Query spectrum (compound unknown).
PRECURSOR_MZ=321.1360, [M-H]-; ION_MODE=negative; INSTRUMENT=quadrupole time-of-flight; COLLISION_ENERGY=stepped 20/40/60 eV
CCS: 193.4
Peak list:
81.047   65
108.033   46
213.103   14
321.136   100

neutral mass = 322.1430
precursor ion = C18H17N4O2-
fragments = 213.103 C13H13N2O-, 108.033 C5H4N2O-, 81.047 C4H5N2-
formula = C18H18N4O2
rdbe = 12
groups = amide; benzene ring; pyridine; pyrazole
name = N-[6-(3,4-dimethylphenoxy)pyridin-3-yl]-5-methyl-1H-pyrazole-4-carboxamide
smiles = Cc1ccc(Oc2ccc(NC(=O)c3cn[nH]c3C)cn2)cc1C
